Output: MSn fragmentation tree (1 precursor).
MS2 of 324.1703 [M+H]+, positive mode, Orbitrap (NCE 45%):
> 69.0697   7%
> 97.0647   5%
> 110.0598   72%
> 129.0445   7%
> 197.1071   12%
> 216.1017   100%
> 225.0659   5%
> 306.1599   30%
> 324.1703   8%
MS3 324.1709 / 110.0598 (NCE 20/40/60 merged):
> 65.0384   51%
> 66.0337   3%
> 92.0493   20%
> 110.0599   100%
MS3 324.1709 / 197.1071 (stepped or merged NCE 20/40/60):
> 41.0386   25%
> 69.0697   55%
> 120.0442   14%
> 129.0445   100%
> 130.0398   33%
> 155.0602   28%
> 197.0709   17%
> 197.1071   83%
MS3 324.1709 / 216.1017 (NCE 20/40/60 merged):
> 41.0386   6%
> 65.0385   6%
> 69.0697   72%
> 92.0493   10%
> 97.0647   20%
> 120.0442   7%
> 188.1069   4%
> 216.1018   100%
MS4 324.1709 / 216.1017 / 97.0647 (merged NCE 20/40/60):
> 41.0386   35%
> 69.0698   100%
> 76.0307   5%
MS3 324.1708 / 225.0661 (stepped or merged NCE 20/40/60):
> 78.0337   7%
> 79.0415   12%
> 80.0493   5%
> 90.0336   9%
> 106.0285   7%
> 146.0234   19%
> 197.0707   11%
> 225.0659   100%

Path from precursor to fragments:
C19H22N3O2+, minus C13H14N2O gives C6H8NO+
C19H22N3O2+, minus C6H9NO2 gives C13H13N2+
C19H22N3O2+, minus C6H8N2 gives C13H14NO2+, minus C7H5NO gives C6H9O+
C19H22N3O2+, minus C6H13N gives C13H9N2O2+
FORMULA: C19H21N3O2
SMILES: C(=O)(Nc1cccc(C(=O)Nc2cc(C)ccn2)c1)C1CCCC1
